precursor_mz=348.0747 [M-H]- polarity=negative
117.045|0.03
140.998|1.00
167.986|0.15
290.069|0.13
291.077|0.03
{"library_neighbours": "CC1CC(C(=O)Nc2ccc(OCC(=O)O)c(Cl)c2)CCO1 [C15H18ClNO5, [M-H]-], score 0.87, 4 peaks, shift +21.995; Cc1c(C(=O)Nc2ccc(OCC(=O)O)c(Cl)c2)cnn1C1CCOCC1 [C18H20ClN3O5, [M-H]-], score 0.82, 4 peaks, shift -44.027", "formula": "C16H16ClN3O4", "groups": "carboxylic acid; amide; benzene ring; pyrazole; aryl chloride", "smiles": "O=C(O)COc1ccc(NC(=O)c2cnn3c2CCCC3)cc1Cl", "instrument": "Bruker timsTOF Pro 2", "collision_energy": "60 eV", "ccs": "186.8"}
